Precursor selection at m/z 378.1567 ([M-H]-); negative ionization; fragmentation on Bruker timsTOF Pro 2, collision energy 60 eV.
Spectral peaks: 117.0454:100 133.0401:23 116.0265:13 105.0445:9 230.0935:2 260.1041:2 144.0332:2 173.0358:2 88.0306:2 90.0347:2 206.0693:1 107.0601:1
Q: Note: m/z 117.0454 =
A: C7H5N2-
Q: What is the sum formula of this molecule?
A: C20H21N5O3
Q: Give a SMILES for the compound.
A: O=C(CN1CCOCC1)Nc1ccc(NC(=O)c2n[nH]c3ccccc23)cc1
Q: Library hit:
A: N-{4-[2-(morpholin-4-yl)acetamido]phenyl}-1H-indazole-3-carboxamide
